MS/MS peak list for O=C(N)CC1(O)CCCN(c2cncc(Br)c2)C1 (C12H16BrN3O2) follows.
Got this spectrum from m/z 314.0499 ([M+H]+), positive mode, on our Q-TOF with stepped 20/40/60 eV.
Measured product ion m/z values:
(147.0926 0.08) C9H11N2+;
(155.9449 0.08) C5H3BrN+;
(157.0769 0.03) C10H9N2+;
(171.0925 0.03) C11H11N2+;
(184.9719 0.22) C6H6BrN2+;
(208.9714 0.05) C8H6BrN2+;
(222.9869 0.03) C9H8BrN2+;
(234.9868 0.08) C10H8BrN2+;
(235.9946 0.07) C10H9BrN2+;
(237.0007 0.04) C10H10BrN2+;
(251.0181 1.00) C11H12BrN2+;
(253.0219 0.07);
(255.0135 0.31) C10H12BrN2O+;
(296.0393 0.49) C12H15BrN3O+;
(314.0504 0.72) C12H17BrN3O2+
Collision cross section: 161.7
